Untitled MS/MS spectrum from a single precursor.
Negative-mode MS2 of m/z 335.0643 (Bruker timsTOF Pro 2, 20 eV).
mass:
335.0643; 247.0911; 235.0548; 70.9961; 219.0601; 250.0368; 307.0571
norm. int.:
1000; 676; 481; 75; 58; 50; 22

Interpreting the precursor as [M-H]- gives M = 335.0643 + 1.0073, i.e. 336.0716 Da.
110 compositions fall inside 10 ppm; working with C14H16N4O2S2 (+0.3 ppm; RDBE 9).
Annotated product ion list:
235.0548 C11H11N2O2S-, loss of C3H4N2S
219.0601 C11H11N2OS-, loss of C3H4N2OS
Substructure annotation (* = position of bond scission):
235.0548 *C(=O)Nc1sc2c(c1C(=O)NC)CCCC2
Final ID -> CNC(=O)c1c(NC(=O)c2snnc2C)sc2c1CCCC2 | C14H16N4O2S2
